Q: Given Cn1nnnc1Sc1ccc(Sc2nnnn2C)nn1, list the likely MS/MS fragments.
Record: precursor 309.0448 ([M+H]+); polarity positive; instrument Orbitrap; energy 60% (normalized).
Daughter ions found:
peak_mz|RA %|annotation
45.974|100|
55.029|31|
63.943|54|
68.979|9|
69.987|13|
77.946|5|
79.021|4|
79.029|21|C4H3N2+
83.035|14|C2H3N4+
87.001|82|
88.009|18|
95.990|19|C4H2NS+
105.033|8|
111.001|5|C4H3N2S+
113.959|46|
165.023|39|
